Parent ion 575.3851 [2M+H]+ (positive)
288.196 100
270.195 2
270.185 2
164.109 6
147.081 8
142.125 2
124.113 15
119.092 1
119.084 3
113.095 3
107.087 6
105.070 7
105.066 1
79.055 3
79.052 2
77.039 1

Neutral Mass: 287.1885
Formula: C18H25NO2
Precursor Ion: C36H51N2O4+
Fragments: 288.196 C18H26NO2+, 164.109 C10H14NO+, 147.081 C10H11O+, 124.113 C8H14N+, 113.095 C7H13O+, 107.087 C8H11+, 105.070 C8H9+, 79.055 C6H7+
Name: 1-{4-hydroxy-1-azaspiro[4.4]nonan-1-yl}-3-(4-methylphenyl)propan-1-one
Smiles: c1cc(C)ccc1CCC(=O)N1CCC(O)C12CCCC2
Instrument: Bruker timsTOF Pro 2
Collision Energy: stepped 20/40/60 eV
Ccs: 240.9
